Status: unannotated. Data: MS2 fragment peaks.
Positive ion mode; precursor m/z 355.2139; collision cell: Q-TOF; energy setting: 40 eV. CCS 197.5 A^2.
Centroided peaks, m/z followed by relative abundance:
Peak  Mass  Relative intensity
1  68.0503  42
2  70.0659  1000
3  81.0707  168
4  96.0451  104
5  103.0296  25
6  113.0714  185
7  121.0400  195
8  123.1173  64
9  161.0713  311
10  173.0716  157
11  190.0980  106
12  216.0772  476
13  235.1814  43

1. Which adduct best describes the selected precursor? [M+H]+
2. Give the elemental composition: C20H26N4O2
3. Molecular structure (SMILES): N#Cc1ccc(OC2CCN(C(=O)NC3CCC4CCCC4C3)C2)nc1
